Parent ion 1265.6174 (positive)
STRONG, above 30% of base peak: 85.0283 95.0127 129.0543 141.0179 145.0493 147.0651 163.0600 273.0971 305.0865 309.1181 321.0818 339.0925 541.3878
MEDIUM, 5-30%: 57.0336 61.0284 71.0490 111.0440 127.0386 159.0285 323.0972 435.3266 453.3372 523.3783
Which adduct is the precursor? [M+H]+
Which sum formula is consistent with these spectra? C60H96O28
Precursor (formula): C60H97O28+
Structural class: Prenol lipids / Terpene glycosides
Q: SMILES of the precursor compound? C1C=C2C3CC(C)(C)C(OC(C)=O)C(OC(=O)C(C)C)C3(CO)C(O)C(O)C2(C)C2(C)CCC3C(C)(C)C(OC4OC(C)C(OC5OC(C(=O)O)C(O)C(OC6OC(CO)C(O)C(O)C6OC6OC(CO)C(O)C(O)C6O)C5O)C(O)C4O)CCC3(C)C12
Which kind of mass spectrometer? Orbitrap ID-X, MSn scans merged into one pseudo-MS2
Energy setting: NCE 15/20/40/60 merged
